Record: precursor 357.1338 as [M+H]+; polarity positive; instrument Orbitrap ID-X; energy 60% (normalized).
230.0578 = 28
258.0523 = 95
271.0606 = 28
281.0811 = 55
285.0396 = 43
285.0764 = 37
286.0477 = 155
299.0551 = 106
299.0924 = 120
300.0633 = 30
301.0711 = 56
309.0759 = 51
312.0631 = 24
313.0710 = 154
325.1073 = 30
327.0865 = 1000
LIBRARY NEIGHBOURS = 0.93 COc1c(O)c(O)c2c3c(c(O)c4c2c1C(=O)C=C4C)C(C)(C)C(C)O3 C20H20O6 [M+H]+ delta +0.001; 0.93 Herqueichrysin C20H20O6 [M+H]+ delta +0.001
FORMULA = C20H20O6
NAME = (+/-)-Deoxyherqueinone
SMILES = Oc1c2c(c3c(C)cc(O)c4c3c1C(O)=C(OC)C4=O)OC(C)C2(C)C
